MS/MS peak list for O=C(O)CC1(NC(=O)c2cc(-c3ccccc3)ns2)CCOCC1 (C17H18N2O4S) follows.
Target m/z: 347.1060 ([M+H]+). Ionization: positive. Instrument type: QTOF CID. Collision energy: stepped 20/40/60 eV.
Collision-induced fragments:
<x>77.0391 135.0273 162.0380 164.0347 205.0434 347.1065</x>
<ab>5 5 100 6 31 94</ab>
<annotation>"C6H5+" "" "C9H8NS+" "" "C10H9N2OS+" "C17H19N2O4S+"</annotation>
CCS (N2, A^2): 184.6
